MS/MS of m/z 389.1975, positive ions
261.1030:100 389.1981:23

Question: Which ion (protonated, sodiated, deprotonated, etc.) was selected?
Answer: [M+H]+
Question: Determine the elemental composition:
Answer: C23H24N4O2
Question: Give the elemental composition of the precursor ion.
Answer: C23H25N4O2+
Question: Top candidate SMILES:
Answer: c1cccc(C)c1-c1nn(-c2ccccc2)cc1C(=O)NC1CCC(=O)N(C)C1
Question: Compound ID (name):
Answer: N-(1-methyl-6-oxopiperidin-3-yl)-3-(2-methylphenyl)-1-phenyl-1H-pyrazole-4-carboxamide
Question: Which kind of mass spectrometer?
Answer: Bruker timsTOF Pro 2
Question: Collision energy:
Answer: 20 eV
Question: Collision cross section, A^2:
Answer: 200.2
